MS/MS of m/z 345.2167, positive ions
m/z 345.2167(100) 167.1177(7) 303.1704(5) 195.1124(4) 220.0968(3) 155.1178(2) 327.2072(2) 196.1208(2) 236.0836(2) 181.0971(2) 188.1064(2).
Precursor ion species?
[M+H]+
Formulas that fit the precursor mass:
C10H26F2N8O3 (-0.5 ppm), C16H32F3O2P (+0.6 ppm), C18H30F2N2S (-1.0 ppm), C20H28N2O3 (-1.7 ppm); 15 CHNOPSFCl formulas within 5 ppm
What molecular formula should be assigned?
C20H28N2O3
Interpreted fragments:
303.1704 C17H23N2O3+, 195.1124 C10H15N2O2+, 167.1177 C9H15N2O+
What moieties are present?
amide; ketone; benzene ring
Structure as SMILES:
Cc1ccc(C(C)C)c(OCC(=O)NN=C2CC(=O)CC(C)(C)C2)c1
Instrument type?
Orbitrap ID-X
Energy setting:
20% (normalized)
